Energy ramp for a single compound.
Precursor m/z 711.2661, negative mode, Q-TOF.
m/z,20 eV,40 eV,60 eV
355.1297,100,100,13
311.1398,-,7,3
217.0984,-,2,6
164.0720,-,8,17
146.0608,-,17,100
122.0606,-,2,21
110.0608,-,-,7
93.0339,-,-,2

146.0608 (C9H8NO-) becomes the base peak at high energy, while 355.1297 (C19H19N2O5-) holds that role at low energy.
1. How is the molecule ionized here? [2M-H]-
2. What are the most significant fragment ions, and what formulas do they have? 355.1297 C19H19N2O5-; 164.0720 C9H10NO2-; 146.0608 C9H8NO-; 122.0606 C7H8NO-
3. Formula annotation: C19H20N2O5
4. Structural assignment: Cc1oc(CNC(=O)CCN2C(=O)CCc3ccccc32)cc1C(=O)O
